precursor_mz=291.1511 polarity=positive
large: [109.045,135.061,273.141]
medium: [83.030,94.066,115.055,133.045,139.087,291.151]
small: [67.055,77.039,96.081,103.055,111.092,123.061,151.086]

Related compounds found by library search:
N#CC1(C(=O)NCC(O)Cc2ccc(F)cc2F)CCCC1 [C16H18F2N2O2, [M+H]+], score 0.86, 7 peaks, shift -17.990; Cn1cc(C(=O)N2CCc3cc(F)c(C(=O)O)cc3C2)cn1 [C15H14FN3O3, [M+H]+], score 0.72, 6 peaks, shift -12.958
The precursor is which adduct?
[M+H]+
What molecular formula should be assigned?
C16H19FN2O2
Major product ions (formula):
273.141 C16H18FN2O+, 135.061 C9H8F+, 109.045 C7H6F+
Title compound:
1-cyano-N-[1-(4-fluorophenyl)-3-hydroxypropan-2-yl]cyclopentane-1-carboxamide
Structure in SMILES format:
N#CC1(C(=O)NC(CO)Cc2ccc(F)cc2)CCCC1
MS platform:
Bruker timsTOF Pro 2
Which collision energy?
20/40/60 eV combined
CCS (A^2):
167.7
